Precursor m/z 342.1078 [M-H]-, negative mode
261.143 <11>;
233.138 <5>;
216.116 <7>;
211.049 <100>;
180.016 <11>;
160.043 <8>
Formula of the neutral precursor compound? C15H16F3N3O3
Structure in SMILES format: COCC(CO)NC(=O)c1ccn(-c2cccc(C(F)(F)F)c2)n1
Which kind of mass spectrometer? Bruker timsTOF Pro 2
Energy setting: 20 eV
Collision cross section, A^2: 184.6
